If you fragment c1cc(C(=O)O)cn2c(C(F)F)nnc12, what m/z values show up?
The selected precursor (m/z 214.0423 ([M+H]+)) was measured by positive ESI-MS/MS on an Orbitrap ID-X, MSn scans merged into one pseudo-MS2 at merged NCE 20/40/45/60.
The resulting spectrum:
55.0178 -> I=0.05; 64.0181 -> I=0.17; 66.0337 -> I=0.04; 78.0337 -> I=0.03; 82.0286 -> I=0.18; 91.0101 -> I=0.10; 93.0447 -> I=0.13; 109.0396 -> I=0.14; 119.0239 -> I=0.13; 164.0455 -> I=0.03; 166.0410 -> I=0.05; 186.0473 -> I=0.38; 194.0360 -> I=0.21; 214.0423 -> I=1.00
